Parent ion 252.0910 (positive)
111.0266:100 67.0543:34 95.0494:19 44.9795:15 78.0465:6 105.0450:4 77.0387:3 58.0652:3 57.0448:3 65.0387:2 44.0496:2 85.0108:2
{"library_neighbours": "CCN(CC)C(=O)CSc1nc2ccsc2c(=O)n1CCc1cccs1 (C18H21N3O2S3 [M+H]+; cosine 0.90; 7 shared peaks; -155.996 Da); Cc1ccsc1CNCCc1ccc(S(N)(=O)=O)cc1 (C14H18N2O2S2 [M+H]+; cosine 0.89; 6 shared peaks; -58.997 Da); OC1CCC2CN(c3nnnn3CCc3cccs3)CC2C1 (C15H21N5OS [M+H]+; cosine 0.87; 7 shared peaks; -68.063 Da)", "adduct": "[M+H]+", "candidate_formulas": "C8H15FN3O3P (+0.9 ppm), C10H13N5OS (-1.4 ppm), C11H19Cl2NO (-2.6 ppm), C12H14ClN3O (+4.7 ppm); 9 CHNOPSFCl formulas within 5 ppm", "formula": "C10H13N5OS", "precursor_ion": "C10H14N5OS+", "fragments": "111.0266 C6H7S+", "rdbe": "7", "smiles": "CC(c1cccs1)N(C)C(=O)Cn1cnnn1", "instrument": "Orbitrap ID-X", "collision_energy": "NCE 60%"}
